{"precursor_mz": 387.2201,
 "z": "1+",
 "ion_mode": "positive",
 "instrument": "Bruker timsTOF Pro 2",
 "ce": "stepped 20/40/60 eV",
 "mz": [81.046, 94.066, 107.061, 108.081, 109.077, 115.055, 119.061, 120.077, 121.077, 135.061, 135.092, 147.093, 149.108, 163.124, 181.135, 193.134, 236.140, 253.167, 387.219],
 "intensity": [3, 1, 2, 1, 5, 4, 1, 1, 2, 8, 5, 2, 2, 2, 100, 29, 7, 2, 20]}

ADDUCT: [M+H]+
FORMULA: C21H27FN4O2
SMILES: CCn1nccc1C1OCCCC1CNC(=O)NC1c2ccccc2CC1F
